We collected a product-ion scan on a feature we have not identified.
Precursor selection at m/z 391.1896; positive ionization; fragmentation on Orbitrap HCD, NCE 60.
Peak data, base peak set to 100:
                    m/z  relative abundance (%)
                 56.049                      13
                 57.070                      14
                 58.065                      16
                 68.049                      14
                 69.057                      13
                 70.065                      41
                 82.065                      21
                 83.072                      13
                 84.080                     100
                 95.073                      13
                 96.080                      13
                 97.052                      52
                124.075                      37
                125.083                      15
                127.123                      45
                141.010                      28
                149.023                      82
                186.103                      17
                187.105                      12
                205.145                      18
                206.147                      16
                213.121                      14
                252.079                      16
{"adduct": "[M+H]+", "formula": "C20H27ClN4O2", "smiles": "Cc1cc(C)n(CCN2CCCN(C(=O)COc3ccc(Cl)cc3)CC2)n1"}
